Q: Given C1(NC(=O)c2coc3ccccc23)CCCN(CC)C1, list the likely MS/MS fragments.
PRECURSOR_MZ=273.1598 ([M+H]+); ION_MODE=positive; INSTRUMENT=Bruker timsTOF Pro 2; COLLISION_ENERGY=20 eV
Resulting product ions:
[84.0816,3%] [C5H10N+] | [112.1125,86%] [C7H14N+] | [145.0287,8%] [C9H5O2+] | [228.1024,11%] [C14H14NO2+] | [273.1604,100%] [C16H21N2O2+]
